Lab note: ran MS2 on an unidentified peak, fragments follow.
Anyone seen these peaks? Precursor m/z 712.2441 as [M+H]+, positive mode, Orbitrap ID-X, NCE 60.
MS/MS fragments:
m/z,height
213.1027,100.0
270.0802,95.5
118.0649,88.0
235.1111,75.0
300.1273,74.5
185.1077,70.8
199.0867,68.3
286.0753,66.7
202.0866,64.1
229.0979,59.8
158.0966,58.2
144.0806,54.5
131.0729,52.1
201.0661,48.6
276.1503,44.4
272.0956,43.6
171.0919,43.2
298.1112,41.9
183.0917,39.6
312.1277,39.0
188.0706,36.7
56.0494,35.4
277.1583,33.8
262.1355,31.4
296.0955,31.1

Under [M+H]+, neutral M equals 712.2441 - 1.0073 = 711.2368 Da.
Of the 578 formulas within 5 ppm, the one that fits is C39H39Cl2N5O4 (-1.5 ppm, RDBE 22).
Fragment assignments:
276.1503 C18H18N3+, loss of C21H22Cl2N2O4
272.0956 C15H15ClN3+, loss of C24H25ClN2O4
213.1027 C13H13N2O+, loss of C26H27Cl2N3O3
201.0661 C11H9N2O2+, loss of C28H31Cl2N3O2
199.0867 C12H11N2O+, loss of C27H29Cl2N3O3
185.1077 C12H13N2+, loss of C27H27Cl2N3O4
171.0919 C11H11N2+, loss of C28H29Cl2N3O4
131.0729 C9H9N+, loss of C30H31Cl2N4O4
118.0649 C8H8N+, loss of C31H32Cl2N4O4
The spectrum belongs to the C39H39Cl2N5O4 compound Cc1cc(OCCCc2c3n(c4c(-c5c(C)nn(C)c5C)c(Cl)ccc24)C(C)CN(c2cn(C)c4ccc(C(=O)O)cc24)C3=O)cc(C)c1Cl.
